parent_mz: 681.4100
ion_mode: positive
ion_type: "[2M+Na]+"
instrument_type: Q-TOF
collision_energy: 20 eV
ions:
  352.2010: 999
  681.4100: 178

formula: C19H27N3O2
precursor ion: C38H54N6NaO4+
